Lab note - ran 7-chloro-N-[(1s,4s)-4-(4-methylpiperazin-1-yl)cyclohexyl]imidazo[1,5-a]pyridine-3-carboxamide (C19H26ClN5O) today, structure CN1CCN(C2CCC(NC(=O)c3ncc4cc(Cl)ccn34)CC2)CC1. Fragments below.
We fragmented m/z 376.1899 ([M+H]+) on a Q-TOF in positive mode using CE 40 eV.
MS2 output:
79.056 33 C6H7+
81.071 127 C6H9+
99.093 49 C5H11N2+
101.108 579 C5H13N2+
151.006 57 C7H4ClN2+
153.023 150 C7H6ClN2+
179.001 999 C8H4ClN2O+
181.171 67 C11H21N2+
196.028 151 C8H7ClN3O+
197.012 43
222.160 20 C12H20N3O+
224.176 913 C12H22N3O+
276.091 54 C14H15ClN3O+
376.190 122 C19H27ClN5O+
CCS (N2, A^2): 188.9
